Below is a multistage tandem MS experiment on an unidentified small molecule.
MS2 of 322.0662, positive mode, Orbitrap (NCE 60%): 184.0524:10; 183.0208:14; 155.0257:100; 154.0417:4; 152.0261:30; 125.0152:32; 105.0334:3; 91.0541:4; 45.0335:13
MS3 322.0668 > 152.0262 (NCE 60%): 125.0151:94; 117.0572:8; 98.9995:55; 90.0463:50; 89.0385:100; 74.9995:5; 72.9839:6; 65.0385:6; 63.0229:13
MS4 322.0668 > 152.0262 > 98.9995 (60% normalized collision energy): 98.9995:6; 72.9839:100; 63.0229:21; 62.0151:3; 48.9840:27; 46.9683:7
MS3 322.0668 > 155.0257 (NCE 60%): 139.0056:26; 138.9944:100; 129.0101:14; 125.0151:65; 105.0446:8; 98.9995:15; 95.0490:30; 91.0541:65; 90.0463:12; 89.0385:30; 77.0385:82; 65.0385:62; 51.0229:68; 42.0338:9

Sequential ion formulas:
C16H17ClNO2S+ -(C8H10O2S)-> C8H7ClN+ -(C3H3N)-> C5H4Cl+
C16H17ClNO2S+ -(C8H9NOS)-> C8H8ClO+
Q: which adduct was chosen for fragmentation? [M+H]+
Molecular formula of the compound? C16H16ClNO2S
Class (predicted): Carboxylic acids and derivatives / Amino acids, peptides, and analogues
Enter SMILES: COC(=O)C(c1ccccc1Cl)N1CCc2ccsc2C1
